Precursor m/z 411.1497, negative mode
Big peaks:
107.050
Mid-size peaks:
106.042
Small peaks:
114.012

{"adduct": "[M-H]-", "neutral_mass": "412.1569", "candidate_formulas": "C21H24N4O3S (+0.2 ppm), C13H25F5N4O3S (+0.5 ppm), C22H25N2O4P (+4.3 ppm); 79 CHNOPSFCl formulas within 5 ppm", "formula": "C21H24N4O3S", "groups": "amide, methoxy, thioether, benzene ring", "smiles": "COc1ccc(CNC(=O)CSc2nnc(COc3ccccc3C)n2C)cc1", "instrument": "Orbitrap ID-X, MSn scans merged into one pseudo-MS2", "collision_energy": "stepped or merged NCE 15/20/40/60"}
